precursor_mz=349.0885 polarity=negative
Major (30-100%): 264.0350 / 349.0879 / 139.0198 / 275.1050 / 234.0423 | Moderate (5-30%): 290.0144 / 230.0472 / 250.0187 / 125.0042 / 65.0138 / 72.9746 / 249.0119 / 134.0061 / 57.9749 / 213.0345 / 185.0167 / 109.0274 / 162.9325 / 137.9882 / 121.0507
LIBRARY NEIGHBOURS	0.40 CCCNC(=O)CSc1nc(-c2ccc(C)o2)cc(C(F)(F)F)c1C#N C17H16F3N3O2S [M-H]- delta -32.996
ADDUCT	[M-H]-
FORMULA	C16H19ClN4OS
FRAGMENTS	290.0144 C13H9ClN3OS-, 72.9746 C2HOS-, 57.9749 CNS-
SMILES	CCCNC(=O)CSc1cc(NCc2ccc(Cl)cc2)ncn1
INSTRUMENT	Orbitrap ID-X
COLLISION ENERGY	stepped or merged NCE 20/30/60
